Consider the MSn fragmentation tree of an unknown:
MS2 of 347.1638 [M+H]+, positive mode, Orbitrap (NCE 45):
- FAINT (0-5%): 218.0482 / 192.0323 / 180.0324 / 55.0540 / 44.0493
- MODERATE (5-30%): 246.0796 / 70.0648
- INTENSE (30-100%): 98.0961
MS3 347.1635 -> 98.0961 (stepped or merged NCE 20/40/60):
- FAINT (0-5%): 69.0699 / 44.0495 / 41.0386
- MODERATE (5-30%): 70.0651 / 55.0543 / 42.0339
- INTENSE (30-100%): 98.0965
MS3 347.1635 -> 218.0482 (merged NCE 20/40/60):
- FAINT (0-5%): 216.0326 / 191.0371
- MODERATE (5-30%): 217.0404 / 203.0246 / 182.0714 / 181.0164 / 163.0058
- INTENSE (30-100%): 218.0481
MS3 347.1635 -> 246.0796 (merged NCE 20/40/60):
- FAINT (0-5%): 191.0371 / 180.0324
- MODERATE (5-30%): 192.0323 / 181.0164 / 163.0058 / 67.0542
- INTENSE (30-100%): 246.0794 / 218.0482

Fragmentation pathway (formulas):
C18H24ClN4O+ -(C12H12ClN3O)-> C6H12N+
C18H24ClN4O+ -(C7H15NO)-> C11H9ClN3+
C18H24ClN4O+ -(C5H11NO)-> C13H13ClN3+
Question: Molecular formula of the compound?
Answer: C18H23ClN4O
Question: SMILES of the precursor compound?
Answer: C1CN(CC2CCOC2)CCC1Nc1ccc2cc(Cl)cnc2n1
Question: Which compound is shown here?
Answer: 6-chloro-N-{1-[(oxolan-3-yl)methyl]piperidin-4-yl}-1,8-naphthyridin-2-amine
